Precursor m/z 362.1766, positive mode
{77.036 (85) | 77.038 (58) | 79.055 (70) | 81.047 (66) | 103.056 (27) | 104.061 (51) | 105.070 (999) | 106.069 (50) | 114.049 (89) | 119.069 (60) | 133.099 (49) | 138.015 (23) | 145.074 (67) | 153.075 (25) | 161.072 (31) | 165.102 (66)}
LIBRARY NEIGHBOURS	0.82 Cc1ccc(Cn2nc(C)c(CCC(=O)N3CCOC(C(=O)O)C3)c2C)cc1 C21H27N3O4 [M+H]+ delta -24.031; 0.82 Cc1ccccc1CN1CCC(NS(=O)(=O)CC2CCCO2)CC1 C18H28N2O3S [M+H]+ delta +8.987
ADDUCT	[M+Na]+
CANDIDATE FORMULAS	C18H29NO3S (+1.7 ppm), C10H25N7O6 (+2.2 ppm), C17H32Cl2FN (-6.5 ppm), C10H26ClN9O2 (-7.1 ppm); 28 CHNOPSFCl formulas within 10 ppm
FORMULA	C18H29NO3S
FRAGMENTS	106.069 C4H12NS+, 105.070 C8H9+, 104.061 C8H8+, 79.055 C6H7+, 77.038 C6H5+
SMILES	Cc1ccccc1C(CC(C)C)NS(=O)(=O)CC1CCOCC1
INSTRUMENT	Bruker timsTOF Pro 2
COLLISION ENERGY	60 eV
CCS	189.0
